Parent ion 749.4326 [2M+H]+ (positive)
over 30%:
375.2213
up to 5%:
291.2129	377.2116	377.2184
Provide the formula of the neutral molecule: C20H30N4OS. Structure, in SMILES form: CC(C)CC(NC(=O)N1Cc2cnn(C)c2CC(C)(C)C1)c1cccs1. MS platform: Bruker timsTOF Pro 2. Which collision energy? 20 eV. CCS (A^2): 280.2.
